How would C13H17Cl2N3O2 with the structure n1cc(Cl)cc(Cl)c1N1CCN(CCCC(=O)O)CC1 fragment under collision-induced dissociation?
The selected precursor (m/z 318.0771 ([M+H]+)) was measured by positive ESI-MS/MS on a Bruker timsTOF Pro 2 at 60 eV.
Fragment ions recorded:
msms = {
    188.9987: 100,
    145.9565: 94,
    153.0221: 77,
    87.0444: 49,
    162.9832: 45,
    109.9794: 39,
    186.9832: 37,
    69.0340: 30
}
CCS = 171.6
